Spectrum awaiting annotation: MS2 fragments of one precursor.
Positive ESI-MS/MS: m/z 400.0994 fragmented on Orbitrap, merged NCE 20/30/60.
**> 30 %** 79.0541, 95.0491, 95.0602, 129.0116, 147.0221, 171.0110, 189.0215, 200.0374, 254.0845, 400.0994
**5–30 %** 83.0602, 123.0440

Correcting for [M+H]+, the parent compound comes out at 400.0994 - 1.0073 = 399.0921 Da.
91 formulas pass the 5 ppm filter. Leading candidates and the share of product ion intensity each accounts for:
C16H21N3O5S2 -0.3 ppm, 100%
C18H18N5O2PS +0.6 ppm, 93%
C14H15F2N7O3S -1.0 ppm, 100%
C10H22N7O4PS2 +2.2 ppm, 100%
Rather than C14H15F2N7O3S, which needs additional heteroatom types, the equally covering C16H21N3O5S2 is selected (-0.3 ppm, RDBE 8).
Candidate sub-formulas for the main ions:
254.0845 C12H16NO3S+, loss of C4H6N2O2S
200.0374 C8H10NO3S+, loss of C8H12N2O2S
171.0110 C7H7O3S+, loss of C9H15N3O2S
147.0221 C4H7N2O2S+, loss of C12H15NO3S
129.0116 C4H5N2OS+, loss of C12H17NO4S
95.0491 C6H7O+, loss of C10H15N3O4S2
79.0541 C6H7+, loss of C10H15N3O5S2
Cleaved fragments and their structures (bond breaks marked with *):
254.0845 *C1CCN(S(=O)(=O)c2ccccc2OC)CC1
171.0110 *S(=O)(=O)c1ccccc1OC
147.0221 *S(=O)(=O)c1nccn1C
95.0491 *Oc1ccccc1*
The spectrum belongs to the C16H21N3O5S2 compound c1cn(C)c(S(=O)(=O)C2CCN(S(=O)(=O)c3ccccc3OC)CC2)n1.
